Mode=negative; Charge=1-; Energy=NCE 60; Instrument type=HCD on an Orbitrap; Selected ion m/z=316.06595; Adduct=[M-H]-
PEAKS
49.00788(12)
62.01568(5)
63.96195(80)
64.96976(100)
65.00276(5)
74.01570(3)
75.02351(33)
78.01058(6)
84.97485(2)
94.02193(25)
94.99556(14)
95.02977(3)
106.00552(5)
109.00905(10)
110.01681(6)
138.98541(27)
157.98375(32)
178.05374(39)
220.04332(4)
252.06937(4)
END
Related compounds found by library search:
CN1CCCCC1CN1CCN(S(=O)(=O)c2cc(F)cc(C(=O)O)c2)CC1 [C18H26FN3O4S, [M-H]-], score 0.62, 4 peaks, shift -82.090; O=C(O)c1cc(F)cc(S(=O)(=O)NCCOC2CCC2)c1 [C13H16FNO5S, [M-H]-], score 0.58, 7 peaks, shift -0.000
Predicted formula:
C13H16FNO5S
Note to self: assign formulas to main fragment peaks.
178.05374 C6H12NO3S-; 64.96976 HO2S-; 63.96195 O2S-
Molecular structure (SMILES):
COC1CCN(S(=O)(=O)c2ccc(C(=O)O)cc2F)CC1
